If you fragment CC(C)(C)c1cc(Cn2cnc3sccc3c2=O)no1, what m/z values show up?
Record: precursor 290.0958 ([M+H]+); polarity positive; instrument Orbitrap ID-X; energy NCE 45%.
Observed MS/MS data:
135.001(100)(C6H3N2S+) 57.070(50)(C4H9+) 165.012(41)(C7H5N2OS+) 153.012(23)(C6H5N2OS+) 96.081(21)(C6H10N+) 156.102(20) 166.020(16)(C7H6N2OS+) 290.096(15)(C14H16N3O2S+)
